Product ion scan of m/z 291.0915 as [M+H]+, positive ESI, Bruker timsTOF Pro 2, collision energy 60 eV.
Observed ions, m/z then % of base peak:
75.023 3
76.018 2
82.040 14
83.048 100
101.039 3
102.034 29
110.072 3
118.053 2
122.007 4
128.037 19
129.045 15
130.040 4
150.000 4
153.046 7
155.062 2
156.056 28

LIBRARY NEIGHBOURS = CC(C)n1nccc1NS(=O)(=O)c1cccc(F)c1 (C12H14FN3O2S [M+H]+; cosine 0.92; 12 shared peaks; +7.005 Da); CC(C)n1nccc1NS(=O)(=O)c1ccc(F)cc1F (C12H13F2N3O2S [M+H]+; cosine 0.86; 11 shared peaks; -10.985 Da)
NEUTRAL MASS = 290.0837
CANDIDATE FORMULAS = C7H13F3N4O5 (+1.4 ppm), C13H14N4O2S (+1.6 ppm), C14H15N2O3P (+7.6 ppm), C10H16Cl2N6 (+9.9 ppm), C9H16F2O8 (+10.0 ppm); 49 CHNOPSFCl formulas within 10 ppm
FORMULA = C13H14N4O2S
FRAGMENTS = 122.007 C6H4NS+, 102.034 C7H4N+, 82.040 C3H4N3+
SMILES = CC(C)n1nccc1NS(=O)(=O)c1ccc(C#N)cc1
